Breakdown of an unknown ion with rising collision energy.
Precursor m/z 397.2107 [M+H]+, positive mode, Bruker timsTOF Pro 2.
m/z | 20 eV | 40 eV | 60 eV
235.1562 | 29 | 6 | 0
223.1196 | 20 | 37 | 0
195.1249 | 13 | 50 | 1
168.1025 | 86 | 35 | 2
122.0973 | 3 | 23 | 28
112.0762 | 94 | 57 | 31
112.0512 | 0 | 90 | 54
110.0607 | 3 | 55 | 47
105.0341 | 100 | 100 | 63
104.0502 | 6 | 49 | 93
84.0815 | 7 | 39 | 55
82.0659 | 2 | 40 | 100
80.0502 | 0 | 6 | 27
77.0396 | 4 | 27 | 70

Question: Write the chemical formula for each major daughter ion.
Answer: 235.1562 C12H19N4O+, 223.1196 C10H15N4O2+, 195.1249 C9H15N4O+, 122.0973 C8H12N+, 112.0762 C6H10NO+, 112.0512 C4H6N3O+, 110.0607 C6H8NO+, 84.0815 C5H10N+
Question: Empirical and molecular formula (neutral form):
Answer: C19H24N8O2
Question: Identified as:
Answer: 1-{4-[3-(dimethylamino)-1,2,4-oxadiazol-5-yl]piperidin-1-yl}-2-(5-phenyl-2H-1,2,3,4-tetrazol-2-yl)propan-1-one
Question: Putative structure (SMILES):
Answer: CC(C(=O)N1CCC(c2nc(N(C)C)no2)CC1)n1nnc(-c2ccccc2)n1
